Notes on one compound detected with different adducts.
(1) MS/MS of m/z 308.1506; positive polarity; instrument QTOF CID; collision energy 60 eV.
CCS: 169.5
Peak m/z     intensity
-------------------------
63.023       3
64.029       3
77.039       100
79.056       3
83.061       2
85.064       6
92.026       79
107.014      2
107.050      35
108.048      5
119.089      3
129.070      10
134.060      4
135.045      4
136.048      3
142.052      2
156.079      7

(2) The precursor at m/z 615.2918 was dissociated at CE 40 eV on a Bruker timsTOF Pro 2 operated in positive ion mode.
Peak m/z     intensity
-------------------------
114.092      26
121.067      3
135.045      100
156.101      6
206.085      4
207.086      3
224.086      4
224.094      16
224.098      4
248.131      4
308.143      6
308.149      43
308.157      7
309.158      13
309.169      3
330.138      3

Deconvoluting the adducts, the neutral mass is 307.1433 from 308.1506 as [M+H]+, 307.1423 from 615.2918 as [2M+H]+.
FORMULA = C16H21NO5
FRAGMENTS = from the [M+H]+ precursor, 135.045 C8H7O2+, 107.050 C7H7O+, 92.026 C6H4O+, 85.064 C5H9O+, 77.039 C6H5+
SMILES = COc1cccc(C(=O)N(CCC(=O)O)C2CCOCC2)c1
NAME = 3-[1-(3-methoxyphenyl)-N-(oxan-4-yl)formamido]propanoic acid
